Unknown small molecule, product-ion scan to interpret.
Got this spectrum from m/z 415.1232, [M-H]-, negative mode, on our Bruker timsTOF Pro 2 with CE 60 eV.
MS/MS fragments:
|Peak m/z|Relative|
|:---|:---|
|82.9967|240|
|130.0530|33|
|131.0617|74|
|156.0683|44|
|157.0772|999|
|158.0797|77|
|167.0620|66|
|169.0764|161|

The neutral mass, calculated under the [M-H]- assumption, is 415.1232 + 1.0073 = 416.1305 Da.
Taking C23H20N4O2S from the 207 candidates at 10 ppm (-0.5 ppm error, RDBE 16).
Explaining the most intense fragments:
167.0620 C11H7N2-, loss of C12H12N2O2S
157.0772 C10H9N2-, loss of C13H10N2O2S
131.0617 C8H7N2-, loss of C15H12N2O2S
130.0530 C8H6N2-, loss of C15H13N2O2S
82.9967 C4H3S-, loss of C19H16N4O2
Which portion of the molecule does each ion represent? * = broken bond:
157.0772 *CCC(*)c1nc2ccccc2[nH]1
131.0617 *C(*)c1nc2ccccc2[nH]1
130.0530 *C(*)c1nc2ccccc2[nH]1
82.9967 *c1cccs1
Formula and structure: C23H20N4O2S; O=C(c1cccc(NC(=O)c2cccs2)c1)N1CCCC1c1nc2ccccc2[nH]1
